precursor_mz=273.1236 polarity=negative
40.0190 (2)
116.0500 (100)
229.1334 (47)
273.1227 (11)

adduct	[M-H]-
candidate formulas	C10H18F4N2O2 (+1.6 ppm), C13H20F2N2S (-2.4 ppm), C15H18N2O3 (-3.2 ppm), C15H21ClF2 (+3.3 ppm); 10 CHNOPSFCl formulas within 5 ppm
formula	C15H18N2O3
smiles	CCCCC(NC(=O)c1cc2ccccc2[nH]1)C(=O)O
instrument	Orbitrap ID-X, MSn scans merged into one pseudo-MS2
collision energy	merged NCE 20/30/40/60
